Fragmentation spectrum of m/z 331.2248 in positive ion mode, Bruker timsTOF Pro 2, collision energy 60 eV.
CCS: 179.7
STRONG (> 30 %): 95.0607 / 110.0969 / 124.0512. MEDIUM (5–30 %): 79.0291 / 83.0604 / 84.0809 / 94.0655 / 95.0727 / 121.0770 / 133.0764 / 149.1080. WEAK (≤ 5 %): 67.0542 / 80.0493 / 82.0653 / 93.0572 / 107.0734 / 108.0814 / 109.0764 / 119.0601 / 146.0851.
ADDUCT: [M+H]+
FORMULA: C17H26N6O
NAME: 6-ethoxy-N-{[(2R,3S)-1-methyl-2-(1-methyl-1H-pyrazol-5-yl)piperidin-3-yl]methyl}pyrimidin-4-amine
SMILES: N(CC1CCCN(C)C1c1ccnn1C)c1cc(OCC)ncn1
